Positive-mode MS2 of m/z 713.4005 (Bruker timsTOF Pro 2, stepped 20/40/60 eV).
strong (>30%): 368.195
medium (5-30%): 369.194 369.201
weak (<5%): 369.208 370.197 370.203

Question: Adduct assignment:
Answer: [2M+Na]+
Question: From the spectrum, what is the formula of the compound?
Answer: C19H27N3O3
